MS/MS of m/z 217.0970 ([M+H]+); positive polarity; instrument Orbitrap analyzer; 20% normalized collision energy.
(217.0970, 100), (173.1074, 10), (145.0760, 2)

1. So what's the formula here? C12H12N2O2
2. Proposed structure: CCc1c(C(=O)O)cnn1-c1ccccc1
